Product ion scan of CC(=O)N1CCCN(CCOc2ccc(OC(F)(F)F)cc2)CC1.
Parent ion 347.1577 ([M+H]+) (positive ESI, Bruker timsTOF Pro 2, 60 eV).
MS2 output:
strong (>30%): 91.055 [C7H7+] 84.081 [C5H10N+] 205.048 [C9H8F3O2+] 234.074 [C10H11F3NO2+] 70.065 [C4H8N+] 112.076 [C6H10NO+] 99.092 [C5H11N2+] 82.065 [C5H8N+] 100.076 [C5H10NO+]
medium (5-30%): 95.029 119.050 68.049 [C4H6N+] 126.091 [C7H12NO+] 175.036 [C8H6F3O+] 171.056 109.045
Collision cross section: 178.3
